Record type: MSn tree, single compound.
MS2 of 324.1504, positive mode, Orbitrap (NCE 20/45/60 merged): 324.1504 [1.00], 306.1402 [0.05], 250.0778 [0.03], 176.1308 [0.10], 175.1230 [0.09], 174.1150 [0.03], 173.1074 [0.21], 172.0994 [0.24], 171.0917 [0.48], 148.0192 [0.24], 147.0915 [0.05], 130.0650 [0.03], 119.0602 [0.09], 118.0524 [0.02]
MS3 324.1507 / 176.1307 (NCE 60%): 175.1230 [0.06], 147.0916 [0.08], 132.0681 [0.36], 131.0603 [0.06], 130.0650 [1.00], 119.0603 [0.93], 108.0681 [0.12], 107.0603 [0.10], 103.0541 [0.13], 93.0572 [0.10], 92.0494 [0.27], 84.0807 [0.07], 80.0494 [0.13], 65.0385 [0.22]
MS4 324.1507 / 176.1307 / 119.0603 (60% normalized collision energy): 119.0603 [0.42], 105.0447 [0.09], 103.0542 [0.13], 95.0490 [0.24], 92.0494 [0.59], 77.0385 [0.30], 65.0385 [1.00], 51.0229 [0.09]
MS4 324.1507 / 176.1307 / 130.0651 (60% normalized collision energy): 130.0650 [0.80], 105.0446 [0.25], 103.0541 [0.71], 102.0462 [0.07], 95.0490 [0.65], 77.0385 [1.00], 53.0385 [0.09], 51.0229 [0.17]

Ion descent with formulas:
C19H19FN3O+, minus C8H3FNO gives C11H16N2+, minus C4H9 gives C7H7N2+
C19H19FN3O+, minus C8H3FNO gives C11H16N2+, minus C2H8N gives C9H8N+
How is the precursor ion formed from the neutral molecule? [M+H]+. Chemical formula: C19H18FN3O. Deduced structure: N#Cc1ccc(C(=O)Nc2ccccc2N2CCCCC2)c(F)c1. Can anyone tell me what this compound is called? 4-cyano-2-fluoro-N-(2-piperidin-1-ylphenyl)benzamide.
